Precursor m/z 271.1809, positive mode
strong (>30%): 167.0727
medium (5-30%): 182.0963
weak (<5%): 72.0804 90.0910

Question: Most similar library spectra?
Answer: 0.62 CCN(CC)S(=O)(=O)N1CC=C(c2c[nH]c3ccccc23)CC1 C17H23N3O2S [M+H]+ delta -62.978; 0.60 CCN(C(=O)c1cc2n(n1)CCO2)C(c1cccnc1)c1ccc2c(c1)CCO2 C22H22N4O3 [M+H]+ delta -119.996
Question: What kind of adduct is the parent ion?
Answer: [M+H]+
Question: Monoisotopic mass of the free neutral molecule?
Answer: 270.1732
Question: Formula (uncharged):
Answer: C17H22N2O
Question: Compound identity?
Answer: UNII-WC177DTO9Q
Question: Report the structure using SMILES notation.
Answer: CN(C)CCOC(C)(c1ccccc1)c1ccccn1
Question: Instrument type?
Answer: Orbitrap ID-X
Question: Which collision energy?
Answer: NCE 60%
